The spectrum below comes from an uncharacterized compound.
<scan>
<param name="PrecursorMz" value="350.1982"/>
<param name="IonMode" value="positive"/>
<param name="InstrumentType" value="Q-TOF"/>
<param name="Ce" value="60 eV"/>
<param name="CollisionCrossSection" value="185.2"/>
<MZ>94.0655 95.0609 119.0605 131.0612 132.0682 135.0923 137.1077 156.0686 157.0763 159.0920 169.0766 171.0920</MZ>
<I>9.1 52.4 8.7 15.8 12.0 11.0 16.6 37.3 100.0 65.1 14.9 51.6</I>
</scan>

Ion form [M+H]+; neutral M computed as 350.1982 - 1.0073 = 349.1909.
Q: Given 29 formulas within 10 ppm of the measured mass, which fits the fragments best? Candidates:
C17H24FN5O2 -1.4 ppm, 100%
C20H23N5O +1.9 ppm, 100%
C18H28N3O2P -2.8 ppm, 100%
Result: C20H23N5O (+1.9 ppm, RDBE 12). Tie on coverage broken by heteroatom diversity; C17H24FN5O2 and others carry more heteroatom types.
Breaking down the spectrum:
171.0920 C11H11N2+, loss of C9H13N3O
159.0920 C10H11N2+, loss of C10H13N3O
157.0763 C10H9N2+, loss of C10H15N3O
156.0686 C10H8N2+, loss of C10H16N3O
137.1077 C8H13N2+, loss of C12H11N3O
131.0612 C8H7N2+, loss of C12H17N3O
95.0609 C5H7N2+, loss of C15H17N3O
The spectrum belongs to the C20H23N5O compound C1CCC(c2cnn(C)c2)N1C(=O)Cn1c(C2CC2)nc2ccccc21.
Exact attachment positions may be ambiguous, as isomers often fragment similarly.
